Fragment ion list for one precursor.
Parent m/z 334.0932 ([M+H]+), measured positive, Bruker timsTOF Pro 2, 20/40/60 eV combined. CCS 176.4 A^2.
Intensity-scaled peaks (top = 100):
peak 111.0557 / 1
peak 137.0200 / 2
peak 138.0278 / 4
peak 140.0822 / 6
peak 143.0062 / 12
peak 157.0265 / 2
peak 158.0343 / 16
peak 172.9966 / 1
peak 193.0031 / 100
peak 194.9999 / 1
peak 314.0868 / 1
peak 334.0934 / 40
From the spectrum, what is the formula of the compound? C14H15ClF3N3O
In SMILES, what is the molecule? O=C1NCC2CN(Cc3ccc(Cl)c(C(F)(F)F)c3)CCN12
